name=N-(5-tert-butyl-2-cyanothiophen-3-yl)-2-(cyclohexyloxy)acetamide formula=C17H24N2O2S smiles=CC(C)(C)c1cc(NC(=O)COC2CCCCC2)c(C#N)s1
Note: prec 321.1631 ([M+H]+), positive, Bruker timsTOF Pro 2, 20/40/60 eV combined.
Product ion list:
high (30-100%) at m/z 181.0803 [C9H13N2S+], 239.0858 [C11H15N2O2S+], 125.0172 [C5H5N2S+].
mid (5-30%) at m/z 166.0565 [C8H10N2S+], 183.0233, 191.0643 [C10H11N2S+], 151.0331 [C7H7N2S+], 154.0693 [C8H12NS+], 133.0763.
low (0-5%) at m/z 149.0298 [C8H7NS+], 165.0487 [C8H9N2S+], 98.0063, 135.0012 [C6H3N2S+], 83.0862 [C6H11+], 176.0407 [C9H8N2S+], 110.0969 [C7H12N+].
Collision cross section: 198.2
